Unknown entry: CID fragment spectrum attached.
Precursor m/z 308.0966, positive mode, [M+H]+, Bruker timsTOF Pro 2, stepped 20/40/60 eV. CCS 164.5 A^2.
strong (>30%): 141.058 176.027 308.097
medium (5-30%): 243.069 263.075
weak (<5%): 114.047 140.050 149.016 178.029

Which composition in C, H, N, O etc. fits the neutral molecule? C15H15ClFN3O. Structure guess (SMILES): NC(=O)C1CC(F)CN1Cc1cc(Cl)cc2cccnc12.
